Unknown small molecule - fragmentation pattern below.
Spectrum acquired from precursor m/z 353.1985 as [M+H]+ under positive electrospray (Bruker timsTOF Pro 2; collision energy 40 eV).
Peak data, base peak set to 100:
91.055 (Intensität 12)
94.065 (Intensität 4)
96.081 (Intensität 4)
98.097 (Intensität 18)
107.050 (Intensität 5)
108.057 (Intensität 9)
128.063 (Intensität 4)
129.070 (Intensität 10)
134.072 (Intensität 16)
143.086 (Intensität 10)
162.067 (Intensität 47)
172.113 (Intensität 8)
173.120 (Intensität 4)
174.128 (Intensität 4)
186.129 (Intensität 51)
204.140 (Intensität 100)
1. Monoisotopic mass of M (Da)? 352.1899
2. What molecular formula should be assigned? C20H24N4O2
3. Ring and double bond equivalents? 11
4. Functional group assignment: alcohol; tertiary amine; benzene ring; piperidine; pyrazole
5. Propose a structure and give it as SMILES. Cn1cc(-c2cc(CN3CCCC(CO)(c4ccccc4)C3)on2)cn1
6. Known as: (1-{[3-(1-methyl-1H-pyrazol-4-yl)-1,2-oxazol-5-yl]methyl}-3-phenylpiperidin-3-yl)methanol
